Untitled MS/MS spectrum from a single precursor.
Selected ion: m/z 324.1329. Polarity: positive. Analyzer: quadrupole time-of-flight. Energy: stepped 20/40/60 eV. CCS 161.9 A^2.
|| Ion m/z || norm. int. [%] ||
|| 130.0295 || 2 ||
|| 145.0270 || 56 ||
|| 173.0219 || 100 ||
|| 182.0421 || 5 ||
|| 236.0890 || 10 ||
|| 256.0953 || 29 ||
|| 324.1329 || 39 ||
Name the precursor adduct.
[M+H]+
Which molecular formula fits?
C16H16F3N3O
Molecular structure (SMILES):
O=C(c1ccccc1C(F)(F)F)N1CCCC(n2cccn2)C1
